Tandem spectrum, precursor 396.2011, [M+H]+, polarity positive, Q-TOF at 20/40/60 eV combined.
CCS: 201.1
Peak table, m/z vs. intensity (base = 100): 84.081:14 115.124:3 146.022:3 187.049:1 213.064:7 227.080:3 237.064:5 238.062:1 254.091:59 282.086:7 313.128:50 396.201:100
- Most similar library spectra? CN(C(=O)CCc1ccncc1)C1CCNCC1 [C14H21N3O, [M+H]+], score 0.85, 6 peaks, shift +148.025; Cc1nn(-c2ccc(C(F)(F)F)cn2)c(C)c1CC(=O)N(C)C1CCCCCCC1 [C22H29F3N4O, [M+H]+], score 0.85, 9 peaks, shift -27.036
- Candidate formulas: C21H28ClF2N3 (-0.4 ppm), C19H24F3N5O (+1.3 ppm), C15H29F4NO6 (+1.8 ppm), C21H30FNO3S (+2.0 ppm), C20H33Cl2F2N (-5.0 ppm); 63 CHNOPSFCl formulas within 10 ppm
- What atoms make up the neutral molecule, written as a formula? C19H24F3N5O
- Which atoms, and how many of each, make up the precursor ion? C19H25F3N5O+
- Characteristic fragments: 84.081 = tetrahydropyridinium (piperidine type)
- Enter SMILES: Cc1nn(-c2ccc(C(F)(F)F)cn2)c(C)c1CC(=O)N(C)C1CCNCC1
